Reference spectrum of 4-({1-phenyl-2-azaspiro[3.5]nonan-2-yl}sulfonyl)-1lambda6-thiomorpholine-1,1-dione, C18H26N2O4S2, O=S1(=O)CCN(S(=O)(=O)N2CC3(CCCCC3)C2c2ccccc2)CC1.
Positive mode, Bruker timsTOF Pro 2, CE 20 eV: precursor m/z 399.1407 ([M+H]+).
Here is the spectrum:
1) (117.0702, 10) C9H9+
2) (119.0731, 6) C8H9N+
3) (134.0272, 12) C4H8NO2S+
4) (173.1329, 4) C13H17+
5) (185.1329, 15) C14H17+
6) (197.9889, 48) C4H8NO4S2+
7) (200.1438, 14) C14H18N+
8) (201.1508, 16)
9) (227.0158, 100)
10) (253.1011, 4) C12H17N2O2S+
11) (264.1050, 7) C14H18NO2S+
12) (399.1413, 10) C18H27N2O4S2+
